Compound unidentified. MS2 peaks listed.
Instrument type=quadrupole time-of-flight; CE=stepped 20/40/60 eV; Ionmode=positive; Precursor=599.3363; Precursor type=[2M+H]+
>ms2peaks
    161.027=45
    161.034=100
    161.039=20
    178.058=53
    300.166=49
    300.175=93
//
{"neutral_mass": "299.1634", "precursor_ion": "C34H43N6O4+", "fragments": "161.034 C8H5N2O2+", "formula": "C17H21N3O2", "rdbe": "9", "groups": "amide, phenol, benzene ring, pyrazole", "smiles": "O=C(NC1C2CCCC1CCC2)c1n[nH]c2ccc(O)cc12", "name": "N-{bicyclo[3.3.1]nonan-9-yl}-5-hydroxy-1H-indazole-3-carboxamide"}
